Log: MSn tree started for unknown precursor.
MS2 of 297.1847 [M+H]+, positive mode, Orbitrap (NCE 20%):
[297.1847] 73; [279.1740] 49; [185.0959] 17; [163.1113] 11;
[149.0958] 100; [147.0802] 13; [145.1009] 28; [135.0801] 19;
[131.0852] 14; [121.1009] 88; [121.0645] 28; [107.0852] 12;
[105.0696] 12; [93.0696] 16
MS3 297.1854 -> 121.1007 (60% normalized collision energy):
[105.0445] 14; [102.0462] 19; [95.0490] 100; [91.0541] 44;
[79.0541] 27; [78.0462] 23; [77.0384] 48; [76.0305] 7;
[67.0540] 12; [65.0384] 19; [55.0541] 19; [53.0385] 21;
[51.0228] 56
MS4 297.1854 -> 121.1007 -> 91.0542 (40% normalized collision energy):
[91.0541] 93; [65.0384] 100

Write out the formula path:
C20H25O2+ -(C11H12O2)-> C9H13+ -(C2H6)-> C7H7+
Predicted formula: C20H24O2
Compound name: Exemestane
Molecular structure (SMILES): C=C1CC2C(CCC3(C)C(=O)CCC23)C2(C)C=CC(=O)C=C12
